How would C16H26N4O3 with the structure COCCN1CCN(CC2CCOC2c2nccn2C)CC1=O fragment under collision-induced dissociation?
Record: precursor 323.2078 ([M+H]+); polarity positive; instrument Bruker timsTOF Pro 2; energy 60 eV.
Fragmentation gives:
m/z	Intensity	Annotation
68.0497	0.141	C4H6N+
70.0654	0.176	C4H8N+
82.0656	0.200	C5H8N+
83.0606	0.333	C4H7N2+
95.0616	0.264	C5H7N2+
98.0840	1.000	C5H10N2+
100.0766	0.291	C5H10NO+
111.0554	0.161	C5H7N2O+
111.0921	0.607	C6H11N2+
133.0772	0.132	C8H9N2+
143.1183	0.271	C7H15N2O+
165.1034	0.306	C9H13N2O+
CCS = 173.7
